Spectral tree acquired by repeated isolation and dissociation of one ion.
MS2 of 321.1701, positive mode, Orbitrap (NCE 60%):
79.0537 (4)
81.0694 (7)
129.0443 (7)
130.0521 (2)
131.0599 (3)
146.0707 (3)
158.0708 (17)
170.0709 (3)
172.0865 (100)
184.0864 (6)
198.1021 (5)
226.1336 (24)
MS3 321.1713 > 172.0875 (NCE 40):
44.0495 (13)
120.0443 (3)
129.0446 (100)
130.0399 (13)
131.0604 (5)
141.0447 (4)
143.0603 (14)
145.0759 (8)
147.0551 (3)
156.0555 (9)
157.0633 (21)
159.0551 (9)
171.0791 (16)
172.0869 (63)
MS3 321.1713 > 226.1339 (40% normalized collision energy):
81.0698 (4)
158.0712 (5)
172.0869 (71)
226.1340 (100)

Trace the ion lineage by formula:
C19H21N4O+ -(C9H11NO)-> C10H10N3+
C19H21N4O+ -(C5H5NO)-> C14H16N3+
Q: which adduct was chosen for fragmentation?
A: [M+H]+
Q: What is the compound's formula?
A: C19H20N4O
Q: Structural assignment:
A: c1ccc2c(N3CCCC(COc4ccncc4)C3)ncnc2c1
